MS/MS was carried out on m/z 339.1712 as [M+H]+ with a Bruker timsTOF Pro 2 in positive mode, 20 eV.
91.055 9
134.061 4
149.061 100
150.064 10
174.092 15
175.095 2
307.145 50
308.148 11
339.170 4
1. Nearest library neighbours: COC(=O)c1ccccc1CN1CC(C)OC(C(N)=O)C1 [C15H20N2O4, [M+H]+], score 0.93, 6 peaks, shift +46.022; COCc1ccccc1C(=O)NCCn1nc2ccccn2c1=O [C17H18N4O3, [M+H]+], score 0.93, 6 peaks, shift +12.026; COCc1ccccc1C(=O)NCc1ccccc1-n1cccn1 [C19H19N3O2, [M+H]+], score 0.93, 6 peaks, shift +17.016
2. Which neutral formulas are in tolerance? C13H22N8OS (+0.6 ppm), C20H22N2O3 (+2.6 ppm), C10H23FN8O2S (-2.8 ppm); 45 CHNOPSFCl formulas within 10 ppm
3. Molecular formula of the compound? C20H22N2O3
4. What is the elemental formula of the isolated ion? C20H23N2O3+
5. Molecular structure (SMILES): COCc1ccccc1C(=O)NC1CC(=O)N(Cc2ccccc2)C1
